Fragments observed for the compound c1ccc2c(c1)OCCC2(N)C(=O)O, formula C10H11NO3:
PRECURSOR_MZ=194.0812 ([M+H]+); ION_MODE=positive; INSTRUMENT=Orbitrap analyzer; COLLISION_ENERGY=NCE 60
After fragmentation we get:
Ion m/z	rel. int.
65.038	7
77.038	12
79.054	6
91.054	87
93.069	10
95.049	56
103.054	100
119.049	7
121.064	14
131.049	55
147.044	13
